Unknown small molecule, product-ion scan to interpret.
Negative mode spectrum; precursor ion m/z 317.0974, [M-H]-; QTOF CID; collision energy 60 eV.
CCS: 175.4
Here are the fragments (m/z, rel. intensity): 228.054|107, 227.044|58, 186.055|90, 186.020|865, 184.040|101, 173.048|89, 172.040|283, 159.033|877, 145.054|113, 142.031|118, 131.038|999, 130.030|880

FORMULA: C16H18N2O3S
GROUPS: amide, methoxy, thioether, benzene ring, pyridine
SMILES: COc1ccc2c(O)c(C(=O)N3CCCSCC3)cnc2c1
